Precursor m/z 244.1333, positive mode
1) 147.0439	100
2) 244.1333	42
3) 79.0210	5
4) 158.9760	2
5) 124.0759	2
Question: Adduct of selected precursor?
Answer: [M+H-H2O]+
Question: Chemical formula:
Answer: C15H19NO3
Question: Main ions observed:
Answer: 147.0439 C9H7O2+
Question: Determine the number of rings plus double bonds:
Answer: 7
Question: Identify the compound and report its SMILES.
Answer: CC1(O)CCCN(C(=O)c2ccc3c(c2)CCO3)C1
Question: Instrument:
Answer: Orbitrap ID-X
Question: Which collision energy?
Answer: NCE 20
